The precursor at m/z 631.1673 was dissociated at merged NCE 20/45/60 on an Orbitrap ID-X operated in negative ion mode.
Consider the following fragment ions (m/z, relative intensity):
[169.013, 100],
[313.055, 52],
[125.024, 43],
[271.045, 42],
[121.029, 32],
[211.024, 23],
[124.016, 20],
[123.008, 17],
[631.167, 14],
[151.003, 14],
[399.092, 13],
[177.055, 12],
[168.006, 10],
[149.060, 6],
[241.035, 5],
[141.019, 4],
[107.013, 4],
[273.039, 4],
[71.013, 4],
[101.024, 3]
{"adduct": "[M-H]-", "precursor_ion": "C30H31O15-", "formula": "C30H32O15", "rdbe": "15", "class": "Prenol lipids", "np_class": "Terpenoids / Monoterpenoids", "groups": "ester; phenol; alcohol; glycoside; benzene ring", "smiles": "Oc1cc(C(=O)OCC2OC(OC34CC5C6(O)CC3(C)OC(O6)C54COC(=O)c3ccccc3)C(O)C(O)C2O)cc(O)c1O", "name": "galloylpaeoniflorin"}
